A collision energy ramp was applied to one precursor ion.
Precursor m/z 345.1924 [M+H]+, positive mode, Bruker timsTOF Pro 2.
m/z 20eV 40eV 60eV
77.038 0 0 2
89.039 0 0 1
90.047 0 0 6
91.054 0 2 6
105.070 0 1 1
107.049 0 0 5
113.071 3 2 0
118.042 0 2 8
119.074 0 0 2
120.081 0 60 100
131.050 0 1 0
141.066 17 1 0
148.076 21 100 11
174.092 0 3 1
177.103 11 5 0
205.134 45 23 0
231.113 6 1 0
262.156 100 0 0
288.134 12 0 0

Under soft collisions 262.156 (C14H20N3O2+) leads; under hard collisions 120.081 (C8H10N+) leads.
Formula: C18H24N4O3
Name: 4-({N-cyclopropyl-2-[(cyclopropylcarbamoyl)amino]acetamido}methyl)-N-methylbenzamide
Smiles: CNC(=O)c1ccc(CN(C(=O)CNC(=O)NC2CC2)C2CC2)cc1
